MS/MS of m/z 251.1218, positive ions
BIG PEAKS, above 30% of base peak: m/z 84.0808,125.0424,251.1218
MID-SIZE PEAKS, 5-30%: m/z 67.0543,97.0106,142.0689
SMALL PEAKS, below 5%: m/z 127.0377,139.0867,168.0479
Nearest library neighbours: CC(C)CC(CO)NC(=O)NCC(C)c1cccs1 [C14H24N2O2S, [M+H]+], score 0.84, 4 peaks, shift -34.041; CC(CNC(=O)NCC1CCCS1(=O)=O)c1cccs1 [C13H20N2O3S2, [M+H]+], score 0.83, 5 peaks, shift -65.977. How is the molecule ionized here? [M+H-CH3OH]+. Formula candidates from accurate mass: C7H22N8S2 (-0.5 ppm), C14H22N2O2S (+1.9 ppm), C12H27O3PS (-3.9 ppm); 21 CHNOPSFCl formulas within 10 ppm. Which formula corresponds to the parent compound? C14H22N2O2S. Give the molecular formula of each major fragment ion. 142.0689 C7H12NS+, 125.0424 C7H9S+, 97.0106 C5H5S+, 84.0808 C5H10N+, 67.0543 C5H7+. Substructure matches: methoxy, urea, thiophene. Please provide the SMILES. COC1(CNC(=O)NCC(C)c2ccsc2)CCC1. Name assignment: 3-[(1-methoxycyclobutyl)methyl]-1-[2-(thiophen-3-yl)propyl]urea. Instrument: Bruker timsTOF Pro 2. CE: 20 eV. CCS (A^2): 153.7.
